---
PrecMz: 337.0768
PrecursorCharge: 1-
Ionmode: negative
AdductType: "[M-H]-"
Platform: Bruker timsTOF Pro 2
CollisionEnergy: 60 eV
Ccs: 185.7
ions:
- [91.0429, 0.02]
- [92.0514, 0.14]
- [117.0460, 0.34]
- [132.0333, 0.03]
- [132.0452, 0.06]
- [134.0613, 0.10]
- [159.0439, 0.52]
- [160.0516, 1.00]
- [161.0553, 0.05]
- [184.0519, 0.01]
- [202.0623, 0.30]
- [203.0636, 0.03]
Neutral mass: 338.0837. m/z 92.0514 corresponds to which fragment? C6H6N-. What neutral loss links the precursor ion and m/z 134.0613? C9H5N3OS. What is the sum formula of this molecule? C17H14N4O2S. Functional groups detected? amide, benzene ring. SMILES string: CC(=O)Nc1cccc(C(=O)Nc2nc(-c3ccccc3)ns2)c1.
